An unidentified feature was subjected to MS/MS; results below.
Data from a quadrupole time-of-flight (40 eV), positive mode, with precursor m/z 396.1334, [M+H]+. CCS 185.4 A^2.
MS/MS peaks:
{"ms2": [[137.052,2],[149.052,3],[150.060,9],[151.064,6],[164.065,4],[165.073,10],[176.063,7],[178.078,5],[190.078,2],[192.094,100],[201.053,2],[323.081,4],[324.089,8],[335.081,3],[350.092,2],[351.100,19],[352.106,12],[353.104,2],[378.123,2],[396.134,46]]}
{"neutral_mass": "395.1257", "fragments": "352.106 C17H14F4N3O+, 192.094 C10H11FN3+, 178.078 C9H9FN3+", "formula": "C19H17F4N3O2", "smiles": "Cn1c(N2CCOC(c3cccc(OC(F)(F)F)c3)C2)nc2ccc(F)cc21"}
